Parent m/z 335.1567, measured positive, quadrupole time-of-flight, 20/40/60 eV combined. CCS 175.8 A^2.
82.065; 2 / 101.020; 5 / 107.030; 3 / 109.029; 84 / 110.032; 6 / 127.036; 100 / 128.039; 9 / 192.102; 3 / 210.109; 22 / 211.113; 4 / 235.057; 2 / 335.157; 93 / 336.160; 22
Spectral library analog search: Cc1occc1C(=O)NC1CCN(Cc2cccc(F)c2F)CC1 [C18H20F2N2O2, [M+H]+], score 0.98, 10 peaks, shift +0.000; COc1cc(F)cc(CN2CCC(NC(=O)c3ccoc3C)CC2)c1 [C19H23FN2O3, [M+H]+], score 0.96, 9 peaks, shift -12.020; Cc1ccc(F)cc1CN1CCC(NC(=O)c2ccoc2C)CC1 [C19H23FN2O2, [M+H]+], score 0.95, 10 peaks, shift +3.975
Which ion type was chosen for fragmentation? [M+H]+
Possible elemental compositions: C18H20F2N2O2 (+0.4 ppm), C15H21F3N2O3 (-3.0 ppm), C12H22F4N2O4 (-6.4 ppm); 50 CHNOPSFCl formulas within 10 ppm
Identify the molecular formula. C18H20F2N2O2
Q: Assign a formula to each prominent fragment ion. 210.109 C12H14F2N+, 127.036 C7H5F2+, 109.029 C6H5O2+
What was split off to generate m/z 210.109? C6H7NO2
Suggested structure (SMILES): c1c(CN2CCC(NC(=O)c3ccoc3C)CC2)ccc(F)c1F
